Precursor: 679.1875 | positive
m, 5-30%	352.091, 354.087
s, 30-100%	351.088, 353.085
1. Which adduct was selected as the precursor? [2M+Na]+
2. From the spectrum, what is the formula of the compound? C15H18ClFN2O3
3. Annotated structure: c1(Cl)cccc(F)c1CC(=O)NCC1(C(N)=O)CCOCC1
4. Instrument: Bruker timsTOF Pro 2
5. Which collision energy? stepped 20/40/60 eV
6. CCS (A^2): 247.8
